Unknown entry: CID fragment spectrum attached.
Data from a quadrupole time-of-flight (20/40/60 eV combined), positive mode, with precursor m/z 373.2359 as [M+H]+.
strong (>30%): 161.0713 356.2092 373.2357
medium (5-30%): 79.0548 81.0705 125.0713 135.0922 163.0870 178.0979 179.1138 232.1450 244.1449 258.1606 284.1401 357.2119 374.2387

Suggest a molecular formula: C19H28N6O2. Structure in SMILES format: CCc1noc(C2CCC(NCC3CCn4ncc(C(N)=O)c4C3)CC2)n1.
